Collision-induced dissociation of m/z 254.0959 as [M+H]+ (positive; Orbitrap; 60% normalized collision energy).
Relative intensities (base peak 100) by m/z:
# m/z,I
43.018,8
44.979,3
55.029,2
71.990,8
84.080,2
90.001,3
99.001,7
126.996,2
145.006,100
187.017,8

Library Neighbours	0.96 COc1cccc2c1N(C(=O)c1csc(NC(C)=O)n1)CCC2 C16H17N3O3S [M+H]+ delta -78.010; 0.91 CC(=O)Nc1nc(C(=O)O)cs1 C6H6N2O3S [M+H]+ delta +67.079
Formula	C11H15N3O2S
Precursor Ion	C11H16N3O2S+
Smiles	c1(NC(C)=O)nc(C(=O)N2CCCCC2)cs1
